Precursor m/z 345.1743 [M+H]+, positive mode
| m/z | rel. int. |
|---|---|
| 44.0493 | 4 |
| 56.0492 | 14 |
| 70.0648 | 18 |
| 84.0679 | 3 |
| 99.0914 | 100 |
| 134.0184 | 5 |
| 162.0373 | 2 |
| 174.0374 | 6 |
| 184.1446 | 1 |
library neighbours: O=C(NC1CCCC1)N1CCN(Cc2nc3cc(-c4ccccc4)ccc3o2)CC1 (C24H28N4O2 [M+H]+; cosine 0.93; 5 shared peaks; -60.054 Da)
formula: C18H24N4OS
fragments: 99.0914 C5H11N2+; 70.0648 C4H8N+; 56.0492 C3H6N+
rdbe: 9
smiles: CC(C)NC(=O)N1CCN(Cc2nc(-c3ccccc3)cs2)CC1
instrument: Orbitrap ID-X
collision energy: 60% (normalized)
